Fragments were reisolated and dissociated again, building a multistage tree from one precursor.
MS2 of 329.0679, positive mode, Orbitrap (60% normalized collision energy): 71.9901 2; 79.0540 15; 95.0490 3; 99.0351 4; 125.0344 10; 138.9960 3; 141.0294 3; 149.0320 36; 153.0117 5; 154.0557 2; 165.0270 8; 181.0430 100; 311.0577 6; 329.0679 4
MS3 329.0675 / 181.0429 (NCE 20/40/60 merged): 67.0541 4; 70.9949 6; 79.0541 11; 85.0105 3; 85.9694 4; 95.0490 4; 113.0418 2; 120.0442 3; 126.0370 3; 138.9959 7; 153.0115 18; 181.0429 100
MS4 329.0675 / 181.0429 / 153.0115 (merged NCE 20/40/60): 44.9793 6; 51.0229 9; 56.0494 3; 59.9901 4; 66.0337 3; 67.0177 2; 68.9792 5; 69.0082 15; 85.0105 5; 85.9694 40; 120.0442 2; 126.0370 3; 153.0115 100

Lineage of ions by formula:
C13H12F3N4OS+, minus C5H3F3N2 gives C8H9N2OS+, minus C2H4 gives C6H5N2OS+
1. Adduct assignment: [M+H]+
2. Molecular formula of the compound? C13H11F3N4OS
3. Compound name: N-(4,5,6,7-tetrahydro-1,3-benzothiazol-2-yl)-4-(trifluoromethyl)pyrimidine-2-carboxamide
4. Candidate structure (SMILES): O=C(Nc1nc2c(s1)CCCC2)c1nccc(C(F)(F)F)n1
